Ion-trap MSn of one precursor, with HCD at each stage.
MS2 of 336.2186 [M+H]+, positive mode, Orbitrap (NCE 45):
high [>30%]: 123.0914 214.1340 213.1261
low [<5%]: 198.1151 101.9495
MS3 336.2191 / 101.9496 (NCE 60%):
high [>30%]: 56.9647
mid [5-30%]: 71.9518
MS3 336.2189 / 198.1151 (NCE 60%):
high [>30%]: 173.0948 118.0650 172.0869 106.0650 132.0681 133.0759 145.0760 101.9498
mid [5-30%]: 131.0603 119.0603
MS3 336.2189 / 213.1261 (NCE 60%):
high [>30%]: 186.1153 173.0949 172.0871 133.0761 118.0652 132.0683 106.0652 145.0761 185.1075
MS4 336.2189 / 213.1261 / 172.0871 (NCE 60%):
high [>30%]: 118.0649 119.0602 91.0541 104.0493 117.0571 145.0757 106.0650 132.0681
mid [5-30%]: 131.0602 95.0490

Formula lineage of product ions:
C20H26N5+, minus C7H12N3 gives C13H14N2+
C20H26N5+, minus C7H11N2 gives C13H15N3+, minus C3H5 gives C10H10N3+
Q: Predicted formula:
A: C20H25N5
Q: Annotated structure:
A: Cc1cc(C(C)Nc2ccc(-c3cn4c(n3)CCCC4)cc2)nn1C
